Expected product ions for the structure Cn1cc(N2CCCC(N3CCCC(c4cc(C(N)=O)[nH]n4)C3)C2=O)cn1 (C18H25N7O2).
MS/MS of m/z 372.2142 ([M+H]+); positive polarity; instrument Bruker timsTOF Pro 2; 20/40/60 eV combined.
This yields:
strong (>30%): 150.1030 [C8H12N3+] 372.2148 [C18H26N7O2+]
medium (5-30%): 108.0557 [C5H6N3+] 230.1287 [C13H16N3O+] 327.1936 [C17H23N6O+] 355.1878 [C18H23N6O2+]
weak (<5%): 148.0867 [C8H10N3+] 176.0818 [C9H10N3O+] 178.0980 [C9H12N3O+] 247.1553 [C13H19N4O+]
Ion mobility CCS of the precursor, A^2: 193.2
